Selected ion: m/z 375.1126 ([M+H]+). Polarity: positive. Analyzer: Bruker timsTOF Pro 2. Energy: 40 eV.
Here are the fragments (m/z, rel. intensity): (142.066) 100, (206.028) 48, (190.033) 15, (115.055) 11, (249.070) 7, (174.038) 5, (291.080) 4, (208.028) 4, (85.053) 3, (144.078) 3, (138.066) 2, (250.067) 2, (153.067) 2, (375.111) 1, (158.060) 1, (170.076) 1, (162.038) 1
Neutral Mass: 374.1049
Precursor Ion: C17H19N4O4S+
Formula: C17H18N4O4S
Rdbe: 11
Groups: sulfonamide; benzene ring; pyridine; morpholine
Smiles: Cc1cnc2c(S(=O)(=O)N3CCOC(c4nnc(C)o4)C3)cccc2c1
Name: 3-methyl-8-{[2-(5-methyl-1,3,4-oxadiazol-2-yl)morpholin-4-yl]sulfonyl}quinoline
